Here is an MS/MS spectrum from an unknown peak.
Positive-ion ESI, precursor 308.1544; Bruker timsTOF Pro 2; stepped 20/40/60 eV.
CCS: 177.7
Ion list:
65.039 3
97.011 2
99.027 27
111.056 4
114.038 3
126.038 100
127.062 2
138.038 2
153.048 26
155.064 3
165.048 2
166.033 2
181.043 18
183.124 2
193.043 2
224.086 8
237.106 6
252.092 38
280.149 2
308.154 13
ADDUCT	[M+H]+
PRECURSOR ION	C14H22N5OS+
FRAGMENTS	252.092 C10H14N5OS+, 181.043 C8H9N2OS+, 155.064 C7H11N2S+, 153.048 C7H9N2S+, 126.038 C6H8NS+
NEUTRAL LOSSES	C4H8 (butene) to 252.092
FORMULA	C14H21N5OS
RDBE	7
SMILES	CCc1cnc(CN(C)C(=O)c2cn(C(C)(C)C)nn2)s1
